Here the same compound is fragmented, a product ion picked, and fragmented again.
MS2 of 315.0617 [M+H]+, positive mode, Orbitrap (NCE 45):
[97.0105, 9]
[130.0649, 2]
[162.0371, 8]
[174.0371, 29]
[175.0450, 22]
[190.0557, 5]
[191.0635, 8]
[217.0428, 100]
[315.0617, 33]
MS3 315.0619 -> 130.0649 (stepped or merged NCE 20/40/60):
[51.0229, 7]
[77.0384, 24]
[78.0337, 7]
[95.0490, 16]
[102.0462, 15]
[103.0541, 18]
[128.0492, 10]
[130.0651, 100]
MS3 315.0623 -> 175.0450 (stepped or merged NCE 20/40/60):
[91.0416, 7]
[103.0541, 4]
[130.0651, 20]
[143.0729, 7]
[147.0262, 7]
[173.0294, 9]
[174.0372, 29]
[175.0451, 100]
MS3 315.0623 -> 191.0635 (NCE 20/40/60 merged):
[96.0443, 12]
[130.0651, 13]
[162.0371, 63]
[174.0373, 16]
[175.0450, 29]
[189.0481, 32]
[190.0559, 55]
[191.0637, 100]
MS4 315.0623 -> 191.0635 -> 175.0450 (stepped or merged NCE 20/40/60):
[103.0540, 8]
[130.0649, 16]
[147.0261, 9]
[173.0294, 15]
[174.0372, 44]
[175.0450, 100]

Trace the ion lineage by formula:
C16H15N2OS2+ -(C6H6NOS)-> C10H9NS+
C16H15N2OS2+ -(C6H4OS)-> C10H11N2S+ -(H2N)-> C10H9NS+
Which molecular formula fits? C16H14N2OS2. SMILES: O=C(Cc1ccsc1)NCc1ccnc(-c2cccs2)c1.
